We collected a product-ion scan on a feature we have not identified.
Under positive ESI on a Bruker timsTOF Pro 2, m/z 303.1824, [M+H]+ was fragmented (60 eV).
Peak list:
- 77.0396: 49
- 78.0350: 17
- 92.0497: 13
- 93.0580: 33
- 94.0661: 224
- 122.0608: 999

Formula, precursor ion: C16H23N4O2+
Can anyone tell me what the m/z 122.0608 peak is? C7H8NO+
Assigned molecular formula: C16H22N4O2
What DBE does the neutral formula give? 8
Any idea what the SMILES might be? Cc1cc(CN2CCN(C(=O)c3ccc(C)n3C)CC2)no1
